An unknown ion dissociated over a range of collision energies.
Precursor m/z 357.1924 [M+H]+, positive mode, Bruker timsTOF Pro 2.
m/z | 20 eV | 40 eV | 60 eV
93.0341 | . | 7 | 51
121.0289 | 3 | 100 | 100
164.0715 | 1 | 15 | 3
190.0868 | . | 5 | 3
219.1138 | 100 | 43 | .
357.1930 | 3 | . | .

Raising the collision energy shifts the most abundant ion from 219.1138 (C12H15N2O2+) to 121.0289 (C7H5O2+).
FRAGMENTS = 219.1138 C12H15N2O2+; 164.0715 C9H10NO2+; 121.0289 C7H5O2+; 93.0341 C6H5O+
FORMULA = C19H24N4O3
NAME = 3-{4-[(3-cyclopentyl-1,2,4-oxadiazol-5-yl)methyl]piperazine-1-carbonyl}phenol
SMILES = O=C(c1cccc(O)c1)N1CCN(Cc2nc(C3CCCC3)no2)CC1
